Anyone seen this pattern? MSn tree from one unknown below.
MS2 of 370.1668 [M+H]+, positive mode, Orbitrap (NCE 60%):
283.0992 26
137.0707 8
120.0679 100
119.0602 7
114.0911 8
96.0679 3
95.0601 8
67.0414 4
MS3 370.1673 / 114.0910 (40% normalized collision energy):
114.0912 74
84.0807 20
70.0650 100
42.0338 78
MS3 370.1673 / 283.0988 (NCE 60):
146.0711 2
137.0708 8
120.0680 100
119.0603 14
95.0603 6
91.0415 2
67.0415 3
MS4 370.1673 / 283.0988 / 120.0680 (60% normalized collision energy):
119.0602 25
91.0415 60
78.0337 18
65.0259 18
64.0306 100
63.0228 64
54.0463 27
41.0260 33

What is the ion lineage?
C19H21FN5O2+, minus C13H9FN4O gives C6H12NO+
C19H21FN5O2+, minus C4H9NO gives C15H12FN4O+, minus C8H4FN2O gives C7H8N2+
Question: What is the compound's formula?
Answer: C19H20FN5O2
Question: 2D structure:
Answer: c1cc(F)ccc1-c1noc(-c2ccc(NCCN3CCOCC3)nc2)n1
Question: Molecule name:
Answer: 5-[3-(4-FLUOROPHENYL)-1,2,4-OXADIAZOL-5-YL]-N-[2-(MORPHOLIN-4-YL)ETHYL]PYRIDIN-2-AMINE
